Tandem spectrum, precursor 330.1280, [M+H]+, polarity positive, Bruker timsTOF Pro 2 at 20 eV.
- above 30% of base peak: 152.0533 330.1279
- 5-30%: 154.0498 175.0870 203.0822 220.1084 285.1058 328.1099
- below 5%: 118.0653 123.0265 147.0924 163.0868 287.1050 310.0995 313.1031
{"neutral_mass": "329.1198", "precursor_ion": "C17H20N3O2S+", "fragments": "285.1058 C16H17N2OS+; 220.1084 C11H14N3O2+; 203.0822 C11H11N2O2+; 175.0870 C10H11N2O+; 152.0533 C8H10NS+; 123.0265 C7H7S+", "neutral_losses": "CH3NO (formamide (or NH3 + CO)) to 285.1058", "formula": "C17H19N3O2S", "rdbe": "10", "groups": "amide, tertiary amine, benzene ring, thiophene", "smiles": "c1(C(NC(=O)CN2CCc3sccc3C2)C(N)=O)ccccc1"}
